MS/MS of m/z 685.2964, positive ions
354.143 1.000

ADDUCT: [2M+Na]+
FORMULA: C17H21N3O4
FRAGMENTS: 354.143 C17H21N3NaO4+
INSTRUMENT: Bruker timsTOF Pro 2
COLLISION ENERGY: 40 eV
CCS: 252.2
